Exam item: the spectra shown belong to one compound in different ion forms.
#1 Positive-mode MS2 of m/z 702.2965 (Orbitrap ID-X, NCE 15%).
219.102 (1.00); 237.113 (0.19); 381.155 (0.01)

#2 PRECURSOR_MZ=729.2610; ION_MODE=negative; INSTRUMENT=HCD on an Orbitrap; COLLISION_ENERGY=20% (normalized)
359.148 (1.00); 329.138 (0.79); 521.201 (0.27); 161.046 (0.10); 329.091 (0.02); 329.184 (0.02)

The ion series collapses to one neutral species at 684.2627 from 702.2965 as [M+NH4]+, 684.2628 from 729.2610 as [M+HCOO]-.
- Elemental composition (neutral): C32H44O16
- Peak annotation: from the [M+HCOO]- precursor, 161.046 C6H9O5-
- What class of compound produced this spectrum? Lignans, neolignans and related compounds > Lignan glycosides
- Predicted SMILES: O1C(CO)C(O)C(O)C(O)C1Oc1ccc(C2OCC(Cc3ccc(OC4OC(CO)C(O)C(O)C4O)c(OC)c3)C2CO)cc1OC
- Best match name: Clemastanin B
